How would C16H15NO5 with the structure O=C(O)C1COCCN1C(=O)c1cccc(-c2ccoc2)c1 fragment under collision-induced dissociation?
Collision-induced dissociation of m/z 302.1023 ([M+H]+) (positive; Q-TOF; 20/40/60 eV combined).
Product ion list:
Intense (>30%) at m/z 115.0549 [C9H7+] 171.0443 [C11H7O2+].
Moderate (5-30%) at m/z 143.0499 [C10H7O+].
Faint (<5%) at m/z 89.0397 [C7H5+].
CCS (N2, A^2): 251.4
